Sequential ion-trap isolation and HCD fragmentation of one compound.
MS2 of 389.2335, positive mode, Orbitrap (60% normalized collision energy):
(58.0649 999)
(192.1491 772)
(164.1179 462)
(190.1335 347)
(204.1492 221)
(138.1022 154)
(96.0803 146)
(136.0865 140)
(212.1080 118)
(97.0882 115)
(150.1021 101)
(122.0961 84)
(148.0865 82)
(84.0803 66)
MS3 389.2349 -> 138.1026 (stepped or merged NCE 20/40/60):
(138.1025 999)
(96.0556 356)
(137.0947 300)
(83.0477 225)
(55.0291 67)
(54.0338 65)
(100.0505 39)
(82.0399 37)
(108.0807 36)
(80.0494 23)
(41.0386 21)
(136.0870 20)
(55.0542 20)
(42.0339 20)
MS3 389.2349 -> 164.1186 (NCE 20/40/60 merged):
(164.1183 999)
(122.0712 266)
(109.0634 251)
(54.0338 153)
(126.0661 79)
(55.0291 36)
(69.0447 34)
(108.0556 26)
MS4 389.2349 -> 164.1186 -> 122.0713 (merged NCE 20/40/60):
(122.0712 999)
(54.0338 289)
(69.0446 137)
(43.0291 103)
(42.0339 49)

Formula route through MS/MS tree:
C21H30FN4O2+ -(C14H18FNO2)-> C7H12N3+
C21H30FN4O2+ -(C12H16FNO2)-> C9H14N3+ -(C3H6)-> C6H8N3+
Selected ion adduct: [M+H]+
What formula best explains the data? C21H29FN4O2
What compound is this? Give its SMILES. OC(COc1ccccc1F)CN1CCCC(c2nnc3n2CCCCC3)C1
